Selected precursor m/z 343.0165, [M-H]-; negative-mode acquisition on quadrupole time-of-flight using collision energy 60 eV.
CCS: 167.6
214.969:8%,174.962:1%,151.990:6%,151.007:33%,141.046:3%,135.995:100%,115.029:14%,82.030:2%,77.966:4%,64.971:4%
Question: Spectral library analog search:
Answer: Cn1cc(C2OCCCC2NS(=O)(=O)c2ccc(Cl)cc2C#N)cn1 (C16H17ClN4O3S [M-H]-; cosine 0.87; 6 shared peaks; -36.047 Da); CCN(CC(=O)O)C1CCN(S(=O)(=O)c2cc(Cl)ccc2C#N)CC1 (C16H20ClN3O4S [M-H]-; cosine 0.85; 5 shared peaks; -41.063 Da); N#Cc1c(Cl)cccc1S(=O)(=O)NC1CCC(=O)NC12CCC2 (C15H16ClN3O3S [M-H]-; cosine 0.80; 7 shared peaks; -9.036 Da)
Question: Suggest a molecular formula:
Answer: C13H13ClN2O5S
Question: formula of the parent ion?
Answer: C13H12ClN2O5S-
Question: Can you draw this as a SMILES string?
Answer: COC1(C(=O)O)CCN(S(=O)(=O)c2cc(Cl)ccc2C#N)C1
